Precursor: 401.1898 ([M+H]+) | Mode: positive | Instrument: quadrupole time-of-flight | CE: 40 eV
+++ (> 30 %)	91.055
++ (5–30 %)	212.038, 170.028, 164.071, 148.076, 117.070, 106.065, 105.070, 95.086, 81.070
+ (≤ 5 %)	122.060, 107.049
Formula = C22H28N2O3S
Smiles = CC(=O)NCc1ccc(S(=O)(=O)NCC2(c3ccccc3)CCCCC2)cc1
Name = N-[(4-{[(1-phenylcyclohexyl)methyl]sulfamoyl}phenyl)methyl]acetamide
